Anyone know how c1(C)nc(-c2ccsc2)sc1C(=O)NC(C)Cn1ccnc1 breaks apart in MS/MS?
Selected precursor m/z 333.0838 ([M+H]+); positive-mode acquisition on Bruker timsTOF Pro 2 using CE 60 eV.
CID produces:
m/z (Th),RelativeIntensity,Ion
179.994,1.00,C8H6NS2+
138.968,0.45,
70.995,0.44,
207.989,0.24,C9H6NOS2+
181.992,0.12,
136.022,0.11,
110.006,0.10,C5H4NS+
